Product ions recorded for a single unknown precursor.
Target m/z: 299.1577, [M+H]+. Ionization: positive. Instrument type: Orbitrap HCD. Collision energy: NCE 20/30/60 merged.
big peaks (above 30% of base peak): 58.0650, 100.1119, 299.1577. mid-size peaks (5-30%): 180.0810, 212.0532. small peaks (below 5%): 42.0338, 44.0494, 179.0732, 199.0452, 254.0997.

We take [M+H]+, so the intact neutral weighs 299.1577 - 1.0073 = 298.1504 Da.
We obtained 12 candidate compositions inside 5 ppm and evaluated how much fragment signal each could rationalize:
C12H21F3N2O3 0.0 ppm, 94%
C18H22N2S +0.2 ppm, 100%
C10H18N8O3 +0.8 ppm, 94%
C8H20F2N8S +1.5 ppm, 94%
C10H26N4O2S2 +2.4 ppm, 89%
Peak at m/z 180.0810: consistent with C13H10N+ from C18H22N2S, impossible for C10H18N8O3.
Formula C18H22N2S matches the most product ion signal (+0.2 ppm, 9 rings plus double bonds).
Fragment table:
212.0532 C13H10NS+, loss of C5H13N
180.0810 C13H10N+, loss of C5H13NS
100.1119 C6H14N+, loss of C12H9NS
58.0650 C3H8N+, loss of C15H15NS; dimethyliminium
It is trimeprazine, C18H22N2S; SMILES string CC(CN(C)C)CN1c2ccccc2Sc2ccccc21.
